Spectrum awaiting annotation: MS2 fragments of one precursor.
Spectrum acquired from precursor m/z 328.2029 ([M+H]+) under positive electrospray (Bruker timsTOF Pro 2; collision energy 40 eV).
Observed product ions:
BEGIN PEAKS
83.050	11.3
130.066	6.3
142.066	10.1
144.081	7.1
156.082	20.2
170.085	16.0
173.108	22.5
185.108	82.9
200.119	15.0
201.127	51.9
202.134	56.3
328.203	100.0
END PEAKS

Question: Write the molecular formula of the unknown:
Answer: C19H25N3O2
Question: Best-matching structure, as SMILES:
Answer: CN(C)c1cc(CNC(=O)CC2CCOCC2)c2ccccc2n1
